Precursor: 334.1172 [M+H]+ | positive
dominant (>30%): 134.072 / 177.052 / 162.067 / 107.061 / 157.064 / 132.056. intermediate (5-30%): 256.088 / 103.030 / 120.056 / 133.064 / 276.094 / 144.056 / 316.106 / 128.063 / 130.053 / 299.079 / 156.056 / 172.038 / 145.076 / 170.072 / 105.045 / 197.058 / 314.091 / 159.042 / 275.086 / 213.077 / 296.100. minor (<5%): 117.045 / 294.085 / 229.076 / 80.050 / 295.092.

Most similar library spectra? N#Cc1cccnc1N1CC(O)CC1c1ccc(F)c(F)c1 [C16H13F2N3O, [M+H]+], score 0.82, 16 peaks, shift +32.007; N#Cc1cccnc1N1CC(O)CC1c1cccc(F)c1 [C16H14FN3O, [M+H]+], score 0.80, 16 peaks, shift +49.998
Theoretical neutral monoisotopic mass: 333.1089
Which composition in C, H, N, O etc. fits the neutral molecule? C17H14F3N3O
Interpreted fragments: 316.106 C17H13F3N3+; 299.079 C17H10F3N2+; 162.067 C8H8N3O+; 134.072 C7H8N3+; 133.064 C9H9O+; 132.056 C7H6N3+; 130.053 C8H6N2+; 120.056 C6H6N3+
Which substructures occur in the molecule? alcohol; nitrile; benzene ring; pyridine; pyrrolidine; trifluoromethyl
Proposed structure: N#Cc1cccnc1N1CC(O)CC1c1cccc(C(F)(F)F)c1
Instrument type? Bruker timsTOF Pro 2
Energy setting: 40 eV
CCS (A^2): 172.9
